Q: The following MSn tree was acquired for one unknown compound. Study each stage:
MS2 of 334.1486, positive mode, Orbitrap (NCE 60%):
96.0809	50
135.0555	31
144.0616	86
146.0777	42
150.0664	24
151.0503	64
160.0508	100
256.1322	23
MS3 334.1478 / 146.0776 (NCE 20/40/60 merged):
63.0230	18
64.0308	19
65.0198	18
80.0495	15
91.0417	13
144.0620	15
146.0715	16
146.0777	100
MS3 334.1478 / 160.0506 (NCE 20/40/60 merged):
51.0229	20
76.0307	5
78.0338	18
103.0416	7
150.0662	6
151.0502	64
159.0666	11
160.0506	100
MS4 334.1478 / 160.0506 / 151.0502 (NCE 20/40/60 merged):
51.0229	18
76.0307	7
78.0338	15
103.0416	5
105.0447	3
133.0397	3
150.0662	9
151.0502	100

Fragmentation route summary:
C16H18F2N5O+, minus C9H8N4O gives C7H10F2N+
ADDUCT: [M+H]+
FORMULA: C16H17F2N5O
SMILES: FC(F)CN1CCC(c2nc(-c3ccn4cncc4c3)no2)CC1
